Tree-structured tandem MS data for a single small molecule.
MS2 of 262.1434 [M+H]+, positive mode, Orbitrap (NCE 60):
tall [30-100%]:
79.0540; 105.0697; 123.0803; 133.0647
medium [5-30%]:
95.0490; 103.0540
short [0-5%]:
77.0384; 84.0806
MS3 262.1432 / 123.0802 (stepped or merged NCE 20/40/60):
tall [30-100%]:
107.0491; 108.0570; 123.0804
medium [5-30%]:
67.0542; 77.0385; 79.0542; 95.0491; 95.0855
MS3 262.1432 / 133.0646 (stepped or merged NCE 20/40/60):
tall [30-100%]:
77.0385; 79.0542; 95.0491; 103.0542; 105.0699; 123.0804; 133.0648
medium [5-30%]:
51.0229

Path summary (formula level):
C15H20NO3+, minus C6H11NO2 gives C9H9O+
Q: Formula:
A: C15H19NO3
Q: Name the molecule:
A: 1-(3,5-DIMETHYLBENZOYL)PIPERIDINE-2-CARBOXYLIC ACID
Q: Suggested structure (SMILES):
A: c1(C)cc(C)cc(C(=O)N2CCCCC2C(=O)O)c1
